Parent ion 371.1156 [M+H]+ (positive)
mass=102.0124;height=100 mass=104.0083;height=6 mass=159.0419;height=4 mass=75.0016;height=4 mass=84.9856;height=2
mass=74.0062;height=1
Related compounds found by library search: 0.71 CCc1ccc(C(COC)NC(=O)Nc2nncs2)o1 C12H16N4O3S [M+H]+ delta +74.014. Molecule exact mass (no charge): 370.1075. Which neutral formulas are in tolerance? C11H20F5N2O4P (+0.6 ppm), C16H17F3N4OS (+2.2 ppm), C10H20ClFN8O2S (-5.2 ppm), C11H18N10OS2 (-6.3 ppm), C11H22ClF3N2O6 (-9.5 ppm); 126 CHNOPSFCl formulas within 10 ppm. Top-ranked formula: C16H17F3N4OS. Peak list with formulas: 159.0419 C8H6F3+, 102.0124 C2H4N3S+. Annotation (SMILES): O=C(NCC1(c2cccc(C(F)(F)F)c2)CCCC1)Nc1nncs1. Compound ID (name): 1-(1,3,4-thiadiazol-2-yl)-3-({1-[3-(trifluoromethyl)phenyl]cyclopentyl}methyl)urea. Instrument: Bruker timsTOF Pro 2. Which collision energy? 60 eV. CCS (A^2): 175.3.
